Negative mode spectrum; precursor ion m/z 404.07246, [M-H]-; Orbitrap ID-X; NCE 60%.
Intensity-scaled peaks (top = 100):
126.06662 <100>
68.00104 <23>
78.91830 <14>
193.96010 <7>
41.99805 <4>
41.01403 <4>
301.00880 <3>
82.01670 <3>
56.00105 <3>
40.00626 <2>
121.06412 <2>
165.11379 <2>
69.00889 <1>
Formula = C17H20BrN5O2
Smiles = CN(C)Cc1nc(C(C)(C)NC(=O)c2cc3ccc(Br)cc3[nH]2)no1
